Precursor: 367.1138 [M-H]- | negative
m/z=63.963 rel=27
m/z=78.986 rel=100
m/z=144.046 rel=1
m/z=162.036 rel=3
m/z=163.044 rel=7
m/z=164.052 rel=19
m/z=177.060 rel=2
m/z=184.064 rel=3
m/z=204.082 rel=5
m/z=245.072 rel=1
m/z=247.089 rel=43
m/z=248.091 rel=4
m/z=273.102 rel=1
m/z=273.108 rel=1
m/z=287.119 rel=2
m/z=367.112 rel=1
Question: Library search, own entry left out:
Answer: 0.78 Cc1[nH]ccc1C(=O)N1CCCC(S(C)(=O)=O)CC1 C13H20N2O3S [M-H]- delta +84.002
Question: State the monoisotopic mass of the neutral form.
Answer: 368.1206
Question: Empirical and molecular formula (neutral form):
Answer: C17H21FN2O4S
Question: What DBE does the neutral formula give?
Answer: 8
Question: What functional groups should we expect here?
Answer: amide, lactam, sulfone, benzene ring, aryl fluoride
Question: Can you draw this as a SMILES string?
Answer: CC(CS(C)(=O)=O)N(C(=O)c1cc2c(cc1F)NC(=O)CC2)C1CC1
Question: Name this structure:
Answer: N-cyclopropyl-7-fluoro-N-(1-methanesulfonylpropan-2-yl)-2-oxo-1,2,3,4-tetrahydroquinoline-6-carboxamide
Question: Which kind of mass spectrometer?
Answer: Bruker timsTOF Pro 2
Question: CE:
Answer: 40 eV
Question: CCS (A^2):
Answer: 187.9
